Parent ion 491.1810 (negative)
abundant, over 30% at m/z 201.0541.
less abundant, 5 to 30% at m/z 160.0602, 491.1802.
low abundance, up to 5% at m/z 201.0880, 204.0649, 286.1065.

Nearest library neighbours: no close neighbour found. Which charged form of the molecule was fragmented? [M-H]-. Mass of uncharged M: 492.1897. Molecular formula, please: C27H28N2O7. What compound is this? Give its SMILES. O=C(O)CCCNC(=O)C(Cc1ccccc1)NC(=O)COc1ccc2c3c(c(=O)oc2c1)CCC3. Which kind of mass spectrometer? Orbitrap ID-X. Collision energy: NCE 20%.
